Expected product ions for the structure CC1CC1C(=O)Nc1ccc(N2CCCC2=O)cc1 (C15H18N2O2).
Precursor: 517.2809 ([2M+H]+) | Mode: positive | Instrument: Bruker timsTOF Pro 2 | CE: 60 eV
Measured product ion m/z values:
{83.0492, 23%}
{132.0792, 4%}
{146.0623, 3%}
{175.0873, 100%}
{177.1025, 68%}
{203.0816, 6%}
{203.1194, 5%}
{230.1034, 3%}
{231.1486, 5%}
{241.1377, 5%}
{259.1447, 77%}
CCS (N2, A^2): 225.5
